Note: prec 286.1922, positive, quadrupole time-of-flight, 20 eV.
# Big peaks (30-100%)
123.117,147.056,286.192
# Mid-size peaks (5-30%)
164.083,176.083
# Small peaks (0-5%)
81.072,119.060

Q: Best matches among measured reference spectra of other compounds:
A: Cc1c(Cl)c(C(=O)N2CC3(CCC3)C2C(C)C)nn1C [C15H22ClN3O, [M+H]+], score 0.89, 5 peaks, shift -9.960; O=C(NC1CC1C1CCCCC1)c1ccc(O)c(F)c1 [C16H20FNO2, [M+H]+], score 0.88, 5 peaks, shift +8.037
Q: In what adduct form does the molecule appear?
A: [M+H-H2O]+
Q: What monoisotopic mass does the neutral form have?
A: 303.1947
Q: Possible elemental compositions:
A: C10H25N9S (+0.4 ppm), C17H25N3O2 (+2.7 ppm), C12H26ClN7 (+5.5 ppm), C14H29N3O2S (-8.4 ppm), C12H23F2N7 (-9.3 ppm); 10 CHNOPSFCl formulas within 10 ppm
Q: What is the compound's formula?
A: C17H25N3O2
Q: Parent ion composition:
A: C17H24N3O+
Q: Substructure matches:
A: amide, alcohol, pyrimidine
Q: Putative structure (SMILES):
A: CC1(C)CCC(O)(CNC(=O)c2cnc(C3CC3)nc2)CC1
